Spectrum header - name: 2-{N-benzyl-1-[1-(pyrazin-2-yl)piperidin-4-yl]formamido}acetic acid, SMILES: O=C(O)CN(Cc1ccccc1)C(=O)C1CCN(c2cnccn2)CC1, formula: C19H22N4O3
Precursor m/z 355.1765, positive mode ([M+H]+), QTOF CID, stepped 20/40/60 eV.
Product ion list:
strong (>30%): 108.0562 [C5H6N3+] 162.1031 [C9H12N3+] 190.0979 [C10H12N3O+] 355.1773 [C19H23N4O3+]
medium (5-30%): 91.0547 [C7H7+] 134.0722 [C7H8N3+]
weak (<5%): 79.0299 [C4H3N2+] 81.0450 [C4H5N2+] 82.0659 [C5H8N+] 160.0869 [C9H10N3+] 172.0872 [C10H10N3+] 208.1084
CCS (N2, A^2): 183.8
